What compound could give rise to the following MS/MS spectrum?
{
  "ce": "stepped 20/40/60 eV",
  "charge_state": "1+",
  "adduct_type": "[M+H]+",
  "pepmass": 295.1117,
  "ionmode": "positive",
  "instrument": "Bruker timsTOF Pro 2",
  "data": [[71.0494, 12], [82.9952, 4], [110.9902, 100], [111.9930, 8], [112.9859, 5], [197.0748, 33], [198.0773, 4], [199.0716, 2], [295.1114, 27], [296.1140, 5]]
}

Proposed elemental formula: C14H18N2O3S. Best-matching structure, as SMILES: O=C(c1cccs1)N1CCN(C(=O)C2CCCO2)CC1.
